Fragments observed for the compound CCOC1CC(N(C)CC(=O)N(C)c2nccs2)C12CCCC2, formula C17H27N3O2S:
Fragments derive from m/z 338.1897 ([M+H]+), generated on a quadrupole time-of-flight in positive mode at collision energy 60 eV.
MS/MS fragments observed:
67.0544 [10] C5H7+
77.0389 [33] C6H5+
79.0545 [100] C6H7+
81.0700 [7] C6H9+
91.0550 [15] C7H7+
97.0653 [76] C6H9O+
125.0965 [8] C8H13O+
127.0335 [11] C5H7N2S+
